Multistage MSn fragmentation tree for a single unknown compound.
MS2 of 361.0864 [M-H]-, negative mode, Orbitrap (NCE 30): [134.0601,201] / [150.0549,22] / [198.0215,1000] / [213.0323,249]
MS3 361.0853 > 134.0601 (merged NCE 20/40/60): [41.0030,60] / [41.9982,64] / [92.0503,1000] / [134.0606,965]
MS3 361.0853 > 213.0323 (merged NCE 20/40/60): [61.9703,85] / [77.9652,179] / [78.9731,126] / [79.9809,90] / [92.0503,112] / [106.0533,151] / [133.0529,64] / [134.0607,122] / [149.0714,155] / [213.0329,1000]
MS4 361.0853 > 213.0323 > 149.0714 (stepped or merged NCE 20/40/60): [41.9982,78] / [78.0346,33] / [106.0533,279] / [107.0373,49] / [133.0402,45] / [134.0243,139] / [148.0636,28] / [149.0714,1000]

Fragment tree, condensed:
C17H17N2O5S- -(C9H9NO4S)-> C8H8NO-
C17H17N2O5S- -(C9H8O2)-> C8H9N2O3S-
formula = C17H18N2O5S
smiles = CC(=O)Nc1ccc(S(=O)(=O)NC(Cc2ccccc2)C(=O)O)cc1
